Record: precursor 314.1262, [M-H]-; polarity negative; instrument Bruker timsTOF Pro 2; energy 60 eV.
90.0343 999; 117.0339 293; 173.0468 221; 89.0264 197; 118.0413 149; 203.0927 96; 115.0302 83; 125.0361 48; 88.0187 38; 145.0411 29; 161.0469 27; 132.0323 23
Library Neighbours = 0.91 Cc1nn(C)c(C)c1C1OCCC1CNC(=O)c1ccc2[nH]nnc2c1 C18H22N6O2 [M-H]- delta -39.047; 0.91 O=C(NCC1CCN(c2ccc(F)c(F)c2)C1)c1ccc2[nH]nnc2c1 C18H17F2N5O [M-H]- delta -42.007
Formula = C15H17N5O3
Smiles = O=C1CC(N(CCC)C(=O)c2ccc3[nH]nnc3c2)C(=O)N1C
Name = N-(1-methyl-2,5-dioxopyrrolidin-3-yl)-N-propyl-1H-1,2,3-benzotriazole-5-carboxamide
